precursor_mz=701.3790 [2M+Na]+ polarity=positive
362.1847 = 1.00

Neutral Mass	339.1947
Formula	C20H25N3O2
Fragments	362.1847 C20H25N3NaO2+
Instrument	Bruker timsTOF Pro 2
Collision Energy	60 eV
Ccs	253.5
